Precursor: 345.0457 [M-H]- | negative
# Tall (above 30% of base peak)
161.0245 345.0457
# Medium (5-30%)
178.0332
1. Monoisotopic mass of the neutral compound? 346.0543
2. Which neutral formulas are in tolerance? C15H17ClFO4P (-2.1 ppm), C10H14N6O4S2 (+3.4 ppm), C17H15ClN2O2S (-3.8 ppm), C15H9ClF2N6 (-4.5 ppm); 57 CHNOPSFCl formulas within 5 ppm
3. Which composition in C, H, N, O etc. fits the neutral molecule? C17H15ClN2O2S
4. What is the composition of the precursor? C17H14ClN2O2S-
5. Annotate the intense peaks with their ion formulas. 178.0332 C9H8NOS-
6. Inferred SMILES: Cc1cc2c(=O)n(CC(=O)Nc3cc(Cl)ccc3C)ccc2s1
7. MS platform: Orbitrap ID-X
8. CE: 20% (normalized)
